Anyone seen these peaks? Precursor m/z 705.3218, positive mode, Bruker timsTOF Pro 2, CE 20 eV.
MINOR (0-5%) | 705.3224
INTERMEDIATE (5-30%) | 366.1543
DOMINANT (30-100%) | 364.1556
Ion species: [2M+Na]+. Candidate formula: C17H27NO4S.
